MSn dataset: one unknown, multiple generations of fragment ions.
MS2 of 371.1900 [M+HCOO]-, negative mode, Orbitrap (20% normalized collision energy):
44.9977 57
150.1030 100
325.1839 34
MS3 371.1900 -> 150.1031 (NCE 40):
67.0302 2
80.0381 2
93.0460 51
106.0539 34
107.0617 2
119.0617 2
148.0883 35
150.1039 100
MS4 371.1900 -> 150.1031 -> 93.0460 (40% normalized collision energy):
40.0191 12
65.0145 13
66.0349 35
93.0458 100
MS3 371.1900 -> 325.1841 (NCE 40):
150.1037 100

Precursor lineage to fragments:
C17H25F2N4O3- -(C9H13F2NO3)-> C8H12N3- -(C3H7N)-> C5H5N2-
C17H25F2N4O3- -(CH2O2)-> C16H23F2N4O-
formula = C16H24F2N4O
smiles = O=C(NCC1CCCCC1(F)F)N1CCC(c2cnc[nH]2)CC1
